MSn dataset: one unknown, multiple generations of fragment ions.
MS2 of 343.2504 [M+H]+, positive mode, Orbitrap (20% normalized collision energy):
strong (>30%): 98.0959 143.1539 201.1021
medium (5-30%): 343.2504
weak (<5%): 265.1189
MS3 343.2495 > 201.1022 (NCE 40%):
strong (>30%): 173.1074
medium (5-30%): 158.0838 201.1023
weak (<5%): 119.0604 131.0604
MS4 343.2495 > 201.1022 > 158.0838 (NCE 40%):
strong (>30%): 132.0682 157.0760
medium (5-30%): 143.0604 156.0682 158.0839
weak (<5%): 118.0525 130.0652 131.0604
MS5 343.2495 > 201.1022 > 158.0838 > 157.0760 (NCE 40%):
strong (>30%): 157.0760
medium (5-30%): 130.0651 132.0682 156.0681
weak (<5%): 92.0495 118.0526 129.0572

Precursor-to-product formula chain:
C20H31N4O+ -(C8H18N2)-> C12H13N2O+ -(C2H3O)-> C10H10N2+ -(H)-> C10H9N2+
Q: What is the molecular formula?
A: C20H30N4O
Q: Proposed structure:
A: CN(C)CC1CCN(C(=O)C(C)(C)Cc2nc3ccccc3[nH]2)CC1
